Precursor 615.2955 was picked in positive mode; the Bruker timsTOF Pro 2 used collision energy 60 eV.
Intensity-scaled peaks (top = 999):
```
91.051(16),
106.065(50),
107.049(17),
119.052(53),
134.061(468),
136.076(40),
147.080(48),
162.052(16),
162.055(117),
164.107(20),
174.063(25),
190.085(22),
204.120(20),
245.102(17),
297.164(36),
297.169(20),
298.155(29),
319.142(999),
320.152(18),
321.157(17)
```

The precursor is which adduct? [2M+Na]+
Elemental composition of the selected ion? C36H40N4NaO4+
Fragment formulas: 319.142 C18H20N2NaO2+; 162.055 C9H8NO2+; 147.080 C10H11O+; 134.061 C8H8NO+; 106.065 C7H8N+
m/z 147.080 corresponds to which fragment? C10H11O+
From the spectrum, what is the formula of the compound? C18H20N2O2
Hydrogen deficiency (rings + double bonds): 10
Assigned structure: O=C(c1cc[nH]c1C1CC1)N1CCC(Oc2ccccc2)C1
Name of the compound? 2-cyclopropyl-3-(3-phenoxypyrrolidine-1-carbonyl)-1H-pyrrole
